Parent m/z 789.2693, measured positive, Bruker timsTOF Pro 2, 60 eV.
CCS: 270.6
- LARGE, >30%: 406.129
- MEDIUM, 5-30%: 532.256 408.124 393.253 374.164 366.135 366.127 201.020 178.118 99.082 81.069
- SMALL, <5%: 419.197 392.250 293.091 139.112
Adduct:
[2M+Na]+
Best-fit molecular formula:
C18H25NO6S
Identify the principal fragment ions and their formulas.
366.135 C16H25NNaO5S+, 201.020 C8H9O4S+, 139.112 C9H15O+, 99.082 C6H11O+, 81.069 C6H9+
Structure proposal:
COc1ccc(S(=O)(=O)NC2C3CCCOC3C2(C)C)c(CC(=O)O)c1
